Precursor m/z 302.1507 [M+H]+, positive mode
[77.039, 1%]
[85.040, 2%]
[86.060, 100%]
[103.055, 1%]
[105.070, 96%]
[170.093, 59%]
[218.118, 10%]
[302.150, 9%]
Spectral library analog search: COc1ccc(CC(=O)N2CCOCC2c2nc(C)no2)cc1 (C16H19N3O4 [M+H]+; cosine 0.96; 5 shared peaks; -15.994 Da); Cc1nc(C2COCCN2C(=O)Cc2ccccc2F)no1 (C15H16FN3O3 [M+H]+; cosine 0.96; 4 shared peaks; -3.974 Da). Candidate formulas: C16H19N3O3 (+2.6 ppm), C15H24ClNO3 (-3.5 ppm), C8H23N5O5S (+4.8 ppm), C10H20N7O2P (+6.0 ppm), C11H19F4N3O2 (+6.9 ppm); 30 CHNOPSFCl formulas within 10 ppm. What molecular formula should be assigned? C16H19N3O3. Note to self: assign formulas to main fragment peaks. 218.118 C13H16NO2+; 170.093 C7H12N3O2+; 105.070 C8H9+; 86.060 C4H8NO+. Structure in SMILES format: c1cc(C)cc(CC(=O)N2CCOCC2c2nc(C)no2)c1. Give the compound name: 1-[3-(3-methyl-1,2,4-oxadiazol-5-yl)morpholin-4-yl]-2-(3-methylphenyl)ethan-1-one. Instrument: Bruker timsTOF Pro 2. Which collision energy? 20 eV. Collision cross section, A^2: 172.2.
